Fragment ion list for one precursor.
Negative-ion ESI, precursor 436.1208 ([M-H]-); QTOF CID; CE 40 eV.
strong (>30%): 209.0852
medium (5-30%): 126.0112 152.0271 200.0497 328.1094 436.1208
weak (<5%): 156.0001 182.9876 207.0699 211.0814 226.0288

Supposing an [M-H]- ion, M works out to 436.1208 + 1.0073 = 437.1281 Da.
Mass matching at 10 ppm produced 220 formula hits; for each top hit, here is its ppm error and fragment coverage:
C17H20FN7O4S -0.2 ppm, 100%
C15H22F3N7OS2 +0.3 ppm, 100%
C16H22ClF2N5O5 +0.7 ppm, 100%
C17H17F6N5O2 -1.3 ppm, 100%
C19H24ClN5O3S -1.7 ppm, 100%
Fragment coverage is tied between C19H24ClN5O3S and C17H17F6N5O2; the assignment is C19H24ClN5O3S (-1.7 ppm, RDBE 10).
Main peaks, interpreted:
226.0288 C8H8N3O3S-, loss of C11H15ClN2
209.0852 C11H14ClN2-, loss of C8H9N3O3S
200.0497 C7H10N3O2S-, loss of C12H13ClN2O
152.0271 C8H7ClN-, loss of C11H16N4O3S
126.0112 C6H5ClN-, loss of C13H18N4O3S
Which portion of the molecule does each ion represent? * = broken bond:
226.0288 *C(=O)Nc1ccc(S(=O)(=O)N(C)C)cn1
209.0852 *N1CCC(Nc2ccc(Cl)cc2)CC1
200.0497 *Nc1ccc(S(=O)(=O)N(C)C)cn1
126.0112 *Nc1ccc(Cl)cc1
Pretty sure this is CN(C)S(=O)(=O)c1ccc(NC(=O)N2CCC(Nc3ccc(Cl)cc3)CC2)nc1 - formula checks out as C19H24ClN5O3S.
